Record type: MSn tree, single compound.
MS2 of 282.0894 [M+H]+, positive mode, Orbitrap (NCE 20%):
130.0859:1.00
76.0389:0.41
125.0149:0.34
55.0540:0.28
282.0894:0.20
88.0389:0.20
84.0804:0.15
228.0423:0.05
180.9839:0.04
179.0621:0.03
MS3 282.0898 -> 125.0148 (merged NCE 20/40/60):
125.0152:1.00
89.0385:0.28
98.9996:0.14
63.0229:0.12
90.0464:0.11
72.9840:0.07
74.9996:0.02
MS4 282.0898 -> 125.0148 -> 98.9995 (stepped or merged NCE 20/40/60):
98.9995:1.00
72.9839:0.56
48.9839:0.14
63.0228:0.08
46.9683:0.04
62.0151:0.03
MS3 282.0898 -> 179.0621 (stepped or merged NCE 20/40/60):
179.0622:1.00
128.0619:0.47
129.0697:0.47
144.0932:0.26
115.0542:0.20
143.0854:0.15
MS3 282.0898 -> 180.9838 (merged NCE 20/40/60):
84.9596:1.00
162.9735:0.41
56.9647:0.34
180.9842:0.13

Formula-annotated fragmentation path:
C14H17ClNO3+ -(C7H11NO3)-> C7H6Cl+ -(C2H2)-> C5H4Cl+
Formula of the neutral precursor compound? C14H16ClNO3
Elucidated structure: O=C(O)CN(CC1CC1)C(=O)Cc1ccc(Cl)cc1
